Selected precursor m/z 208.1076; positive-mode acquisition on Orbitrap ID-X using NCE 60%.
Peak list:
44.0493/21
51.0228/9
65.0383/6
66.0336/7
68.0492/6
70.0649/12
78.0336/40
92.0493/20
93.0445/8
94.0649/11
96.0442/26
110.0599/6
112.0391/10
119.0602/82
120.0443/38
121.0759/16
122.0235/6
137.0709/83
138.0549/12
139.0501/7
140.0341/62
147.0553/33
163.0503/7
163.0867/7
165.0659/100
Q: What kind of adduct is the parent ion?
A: [M+H]+
Q: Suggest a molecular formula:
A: C10H13N3O2
Q: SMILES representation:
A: O=C(O)c1ccc(N2CCNCC2)nc1
